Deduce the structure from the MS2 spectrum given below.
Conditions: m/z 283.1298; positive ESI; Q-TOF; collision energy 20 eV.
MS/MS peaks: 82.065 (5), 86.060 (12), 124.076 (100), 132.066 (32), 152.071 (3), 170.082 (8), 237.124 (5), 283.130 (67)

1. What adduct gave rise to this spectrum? [M+H]+
2. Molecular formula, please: C13H18N2O5
3. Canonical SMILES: Cc1noc(C)c1C(C)C(=O)N1CCOCC1C(=O)O
